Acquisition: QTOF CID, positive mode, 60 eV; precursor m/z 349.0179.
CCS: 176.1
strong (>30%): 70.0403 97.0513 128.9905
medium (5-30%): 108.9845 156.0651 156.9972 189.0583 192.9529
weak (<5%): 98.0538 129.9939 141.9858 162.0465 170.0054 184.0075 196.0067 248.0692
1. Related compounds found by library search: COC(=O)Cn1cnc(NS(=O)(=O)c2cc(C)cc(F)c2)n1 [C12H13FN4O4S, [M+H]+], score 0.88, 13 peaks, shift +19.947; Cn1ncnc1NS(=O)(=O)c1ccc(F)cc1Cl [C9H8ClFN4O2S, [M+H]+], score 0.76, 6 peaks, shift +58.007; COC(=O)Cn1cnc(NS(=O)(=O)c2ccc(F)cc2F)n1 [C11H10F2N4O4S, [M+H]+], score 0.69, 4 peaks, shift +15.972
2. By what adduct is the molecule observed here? [M+H]+
3. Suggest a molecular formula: C11H10ClFN4O4S
4. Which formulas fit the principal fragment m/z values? 192.9529 C6H3ClFO2S+, 128.9905 C6H3ClF+, 108.9845 C6H2Cl+, 97.0513 C3H5N4+, 70.0403 C2H4N3+
5. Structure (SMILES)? COC(=O)Cn1cnc(NS(=O)(=O)c2ccc(F)c(Cl)c2)n1
